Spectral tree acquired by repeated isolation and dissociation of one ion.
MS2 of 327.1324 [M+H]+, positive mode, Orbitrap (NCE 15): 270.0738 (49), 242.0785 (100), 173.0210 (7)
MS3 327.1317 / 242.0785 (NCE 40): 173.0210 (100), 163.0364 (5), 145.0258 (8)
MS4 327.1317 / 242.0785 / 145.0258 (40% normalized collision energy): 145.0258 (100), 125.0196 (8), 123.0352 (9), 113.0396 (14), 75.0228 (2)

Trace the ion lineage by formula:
C16H18F3N2O2+, minus C4H7NO gives C12H11F3NO+, minus C5H7NO gives C7H4F3+
Formula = C16H17F3N2O2
Smiles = O=C(NC1CC1)C1CCCN1C(=O)c1cccc(C(F)(F)F)c1
